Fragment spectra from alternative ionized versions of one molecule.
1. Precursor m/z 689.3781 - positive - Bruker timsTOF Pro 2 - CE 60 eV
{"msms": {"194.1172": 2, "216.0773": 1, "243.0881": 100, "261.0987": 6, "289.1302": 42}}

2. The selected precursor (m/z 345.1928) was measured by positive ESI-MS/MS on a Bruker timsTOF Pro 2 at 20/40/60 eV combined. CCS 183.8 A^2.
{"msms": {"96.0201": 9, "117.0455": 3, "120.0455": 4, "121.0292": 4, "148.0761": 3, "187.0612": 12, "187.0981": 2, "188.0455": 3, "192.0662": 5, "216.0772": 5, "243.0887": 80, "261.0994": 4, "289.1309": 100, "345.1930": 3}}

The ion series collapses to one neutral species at 344.1854 from 689.3781 as [2M+H]+, 344.1855 from 345.1928 as [M+H]+.
Formula	C18H24N4O3
Fragments	from the [2M+H]+ precursor, 289.1302 C14H17N4O3+, 261.0987 C12H13N4O3+, 243.0881 C12H11N4O2+
Smiles	CCOC(=O)c1cccc(N(CC)C(=O)c2ncn(C(C)(C)C)n2)c1
